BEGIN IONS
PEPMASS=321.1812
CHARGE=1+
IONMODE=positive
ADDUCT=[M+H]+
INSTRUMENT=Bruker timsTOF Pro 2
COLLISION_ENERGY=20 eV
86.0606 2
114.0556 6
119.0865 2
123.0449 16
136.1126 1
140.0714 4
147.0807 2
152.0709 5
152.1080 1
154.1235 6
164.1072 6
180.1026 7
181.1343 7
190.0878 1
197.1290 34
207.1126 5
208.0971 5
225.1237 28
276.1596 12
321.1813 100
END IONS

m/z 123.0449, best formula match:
C7H7O2+
Neutral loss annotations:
CH3NO (formamide (or NH3 + CO)) to 276.1596
What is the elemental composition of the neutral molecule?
C17H24N2O4
What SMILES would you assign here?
CCc1ccoc1C(=O)N1CCC(C2CCC(C(N)=O)O2)CC1
